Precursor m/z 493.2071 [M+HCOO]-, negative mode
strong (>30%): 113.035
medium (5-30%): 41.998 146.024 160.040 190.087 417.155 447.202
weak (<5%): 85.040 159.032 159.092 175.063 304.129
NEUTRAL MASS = 448.2111
CANDIDATE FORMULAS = C24H32O8 (-1.8 ppm), C21H32N6OS2 (+2.2 ppm), C16H34ClFN4O7 (-2.5 ppm), C18H28ClF3N8 (+2.5 ppm), C25H28N4O4 (-4.8 ppm); 85 CHNOPSFCl formulas within 5 ppm
FORMULA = C25H28N4O4
CLASS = Organic acids and derivatives > Carboxylic acids and derivatives
SMILES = COc1ccc(OC)c2c1cc(C(=O)NC(C)C(=O)NCCc1c[nH]c3ccccc13)n2C
INSTRUMENT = Orbitrap ID-X, MSn scans merged into one pseudo-MS2
COLLISION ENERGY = stepped or merged NCE 15/20/40/60
